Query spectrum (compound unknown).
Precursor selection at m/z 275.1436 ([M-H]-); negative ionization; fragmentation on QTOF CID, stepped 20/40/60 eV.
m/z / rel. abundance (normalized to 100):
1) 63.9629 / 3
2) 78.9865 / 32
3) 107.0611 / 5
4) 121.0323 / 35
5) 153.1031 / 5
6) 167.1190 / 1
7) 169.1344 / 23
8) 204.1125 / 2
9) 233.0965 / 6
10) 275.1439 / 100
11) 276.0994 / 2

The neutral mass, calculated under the [M-H]- assumption, is 275.1436 + 1.0073 = 276.1509 Da.
A 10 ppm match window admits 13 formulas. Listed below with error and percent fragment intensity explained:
C12H24N2O3S +0.4 ppm, 97%
C10H18F2N6O -0.5 ppm, 65%
C13H17FN6 +3.6 ppm, 67%
C12H21FN2O4 +8.5 ppm, 67%
Assigning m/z 78.9865 as CH3O2S- works for C12H24N2O3S; the same peak has no subformula in C13H17FN6.
C12H24N2O3S explains the most fragment signal, so it is taken as the formula (+0.4 ppm, 2 rings plus double bonds).
Key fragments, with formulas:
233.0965 C9H17N2O3S-, loss of propene (C3H6)
169.1344 C9H17N2O-, loss of C3H6O2S
153.1031 C8H13N2O-, loss of C4H10O2S
121.0323 C4H9O2S-, loss of C8H14N2O
78.9865 CH3O2S-, loss of C11H20N2O
Identified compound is N-[(3-methylpiperidin-2-yl)methyl]-2-(propane-2-sulfonyl)acetamide; C12H24N2O3S; CC1CCCNC1CNC(=O)CS(=O)(=O)C(C)C
